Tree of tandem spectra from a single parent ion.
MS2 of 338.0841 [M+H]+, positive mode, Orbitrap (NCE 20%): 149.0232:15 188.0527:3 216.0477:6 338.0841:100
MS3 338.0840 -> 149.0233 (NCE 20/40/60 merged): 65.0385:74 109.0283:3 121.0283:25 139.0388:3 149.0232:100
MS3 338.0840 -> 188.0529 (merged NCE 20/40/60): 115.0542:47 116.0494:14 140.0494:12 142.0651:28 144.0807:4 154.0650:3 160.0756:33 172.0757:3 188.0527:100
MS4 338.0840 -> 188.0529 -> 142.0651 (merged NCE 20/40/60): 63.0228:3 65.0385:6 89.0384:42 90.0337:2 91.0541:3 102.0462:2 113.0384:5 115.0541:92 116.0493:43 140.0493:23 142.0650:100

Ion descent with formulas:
C19H16NO3S+ -(C11H11NS)-> C8H5O3+
C19H16NO3S+ -(C8H6O3)-> C11H10NS+ -(CH2S)-> C10H8N+
FORMULA: C19H15NO3S
SMILES: Cc1cc(SCC(=O)c2ccc3c(c2)OCO3)nc2ccccc12
